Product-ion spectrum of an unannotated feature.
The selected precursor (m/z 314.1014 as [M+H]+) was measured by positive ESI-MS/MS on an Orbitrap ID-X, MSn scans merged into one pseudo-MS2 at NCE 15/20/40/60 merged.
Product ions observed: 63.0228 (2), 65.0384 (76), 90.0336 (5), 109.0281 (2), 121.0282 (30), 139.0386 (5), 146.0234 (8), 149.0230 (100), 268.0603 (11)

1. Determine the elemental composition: C17H15NO5
2. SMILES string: CCOC(=O)c1ccccc1NC(=O)c1ccc2c(c1)OCO2
